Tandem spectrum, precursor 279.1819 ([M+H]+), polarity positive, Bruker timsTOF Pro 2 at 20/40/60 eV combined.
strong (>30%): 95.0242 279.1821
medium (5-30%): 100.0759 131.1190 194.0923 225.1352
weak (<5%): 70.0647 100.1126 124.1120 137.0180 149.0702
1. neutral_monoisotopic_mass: 278.1743
2. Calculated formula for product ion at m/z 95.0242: C4H3N2O+
3. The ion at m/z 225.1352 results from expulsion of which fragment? C4H6
4. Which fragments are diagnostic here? 100.0759 = methylene-morpholinium
5. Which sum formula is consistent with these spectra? C14H22N4O2
6. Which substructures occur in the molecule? amide, tertiary amine, morpholine, pyrazole
7. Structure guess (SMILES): CN(CC1CC1)CC1CN(C(=O)c2cn[nH]c2)CCO1
